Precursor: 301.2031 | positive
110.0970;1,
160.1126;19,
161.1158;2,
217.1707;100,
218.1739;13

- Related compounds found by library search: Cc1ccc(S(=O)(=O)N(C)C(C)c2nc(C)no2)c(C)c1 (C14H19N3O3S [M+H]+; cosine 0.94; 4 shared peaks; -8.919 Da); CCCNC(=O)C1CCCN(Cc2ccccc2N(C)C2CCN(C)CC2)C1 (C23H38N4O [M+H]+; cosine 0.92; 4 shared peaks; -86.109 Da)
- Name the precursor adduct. [M+H]+
- How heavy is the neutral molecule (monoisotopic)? 300.1950
- Molecular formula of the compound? C17H24N4O
- Peak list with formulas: 217.1707 C14H21N2+, 160.1126 C11H14N+
- Enter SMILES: Cc1nnc(C(C)N2CCC(Nc3ccccc3C)CC2)o1
- Instrument: Bruker timsTOF Pro 2
- Collision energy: 20 eV
- CCS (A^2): 171.2
